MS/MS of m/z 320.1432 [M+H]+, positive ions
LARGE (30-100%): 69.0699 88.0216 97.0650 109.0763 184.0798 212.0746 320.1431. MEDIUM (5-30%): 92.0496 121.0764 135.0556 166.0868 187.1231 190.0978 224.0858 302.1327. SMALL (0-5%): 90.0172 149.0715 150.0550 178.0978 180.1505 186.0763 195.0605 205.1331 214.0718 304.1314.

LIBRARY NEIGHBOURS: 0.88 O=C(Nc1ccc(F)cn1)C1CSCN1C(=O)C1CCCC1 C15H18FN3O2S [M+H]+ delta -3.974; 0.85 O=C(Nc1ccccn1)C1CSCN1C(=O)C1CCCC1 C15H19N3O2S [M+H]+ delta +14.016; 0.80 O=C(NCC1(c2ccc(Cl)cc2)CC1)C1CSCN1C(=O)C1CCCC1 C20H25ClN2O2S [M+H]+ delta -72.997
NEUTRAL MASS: 319.1354
CANDIDATE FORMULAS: C8H23ClFN7OS (+0.6 ppm), C9H21N9S2 (-0.7 ppm), C16H21N3O2S (+1.5 ppm), C15H26ClNO2S (-4.2 ppm), C10H21ClF3N5O (-8.6 ppm); 42 CHNOPSFCl formulas within 10 ppm
FORMULA: C16H21N3O2S
FRAGMENTS: 302.1327 C16H20N3OS+; 212.0746 C10H14NO2S+; 184.0798 C9H14NOS+; 121.0764 C7H9N2+; 109.0763 C6H9N2+; 97.0650 C6H9O+; 88.0216 C3H6NS+; 69.0699 C5H9+
RDBE: 8
GROUPS: amide; thioether; pyridine
NAME: 3-cyclopentanecarbonyl-N-(6-methylpyridin-2-yl)-1,3-thiazolidine-4-carboxamide
SMILES: O=C(Nc1cccc(C)n1)C1CSCN1C(=O)C1CCCC1
INSTRUMENT: Bruker timsTOF Pro 2
COLLISION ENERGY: 20/40/60 eV combined
CCS: 176.1
